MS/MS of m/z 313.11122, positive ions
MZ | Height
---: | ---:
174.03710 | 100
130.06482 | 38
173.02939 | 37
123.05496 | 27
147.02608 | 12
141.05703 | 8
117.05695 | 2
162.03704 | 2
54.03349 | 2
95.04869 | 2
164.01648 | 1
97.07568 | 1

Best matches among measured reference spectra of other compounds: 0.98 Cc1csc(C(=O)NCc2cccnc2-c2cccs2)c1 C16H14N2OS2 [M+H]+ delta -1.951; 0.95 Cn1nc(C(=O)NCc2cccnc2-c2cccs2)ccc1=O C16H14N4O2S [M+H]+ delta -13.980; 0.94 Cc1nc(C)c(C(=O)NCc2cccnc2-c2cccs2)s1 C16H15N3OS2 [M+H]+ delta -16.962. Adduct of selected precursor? [M+H]+. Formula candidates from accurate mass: C15H18ClFN2O2 (-0.4 ppm), C16H16N4OS (-1.7 ppm), C16H22ClO2P (-2.1 ppm), C11H16F4N4S (+2.4 ppm), C17H17N2O2P (+3.8 ppm); 23 CHNOPSFCl formulas within 5 ppm. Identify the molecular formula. C16H16N4OS. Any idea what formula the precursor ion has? C16H17N4OS+. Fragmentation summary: 174.03710 C10H8NS+, 173.02939 C10H7NS+, 123.05496 C6H7N2O+. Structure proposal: Cc1cc(C(=O)NCc2cccnc2-c2ccsc2)n(C)n1. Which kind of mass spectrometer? Orbitrap ID-X. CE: NCE 60%.
